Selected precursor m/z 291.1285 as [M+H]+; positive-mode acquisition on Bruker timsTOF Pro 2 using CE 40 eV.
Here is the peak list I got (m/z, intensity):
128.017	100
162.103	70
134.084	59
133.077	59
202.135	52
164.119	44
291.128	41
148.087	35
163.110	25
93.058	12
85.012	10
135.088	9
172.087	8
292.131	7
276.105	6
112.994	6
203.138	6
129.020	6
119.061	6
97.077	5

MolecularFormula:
C14H18N4OS
Product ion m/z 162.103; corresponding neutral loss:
C5H7NOS
How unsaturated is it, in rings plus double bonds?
8
Notes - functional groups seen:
methoxy, pyrimidine
Identify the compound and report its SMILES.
COc1cc(CN(C)c2cc(C)nc(C3CC3)n2)sn1
